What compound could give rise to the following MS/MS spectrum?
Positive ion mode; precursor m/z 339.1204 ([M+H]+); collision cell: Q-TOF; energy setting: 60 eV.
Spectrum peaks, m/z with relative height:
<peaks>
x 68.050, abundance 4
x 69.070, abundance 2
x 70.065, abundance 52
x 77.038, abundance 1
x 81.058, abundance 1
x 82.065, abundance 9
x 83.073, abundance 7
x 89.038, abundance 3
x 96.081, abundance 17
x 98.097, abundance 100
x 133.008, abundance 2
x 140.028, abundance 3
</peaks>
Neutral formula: C16H22N2O2S2. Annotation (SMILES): c12ccccc1c(S(=O)(=O)N(CC)C1CCN(C)CC1)cs2.
